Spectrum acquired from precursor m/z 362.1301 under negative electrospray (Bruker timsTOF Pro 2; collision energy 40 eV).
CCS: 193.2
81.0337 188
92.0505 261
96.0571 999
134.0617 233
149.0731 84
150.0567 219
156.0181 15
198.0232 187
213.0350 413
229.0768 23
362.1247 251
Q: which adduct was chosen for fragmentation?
[M-H]-
Which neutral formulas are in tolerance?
C13H22FN5O4S (-0.8 ppm), C16H21N5O3S (+2.4 ppm), C14H18FN9S (-4.4 ppm), C16H21F4N3S (-5.1 ppm); 84 CHNOPSFCl formulas within 10 ppm
What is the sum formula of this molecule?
C16H21N5O3S
Calculate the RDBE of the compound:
9
Which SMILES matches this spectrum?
CCc1nc2n(n1)CCCC2NS(=O)(=O)c1ccc(C(=O)NC)cc1
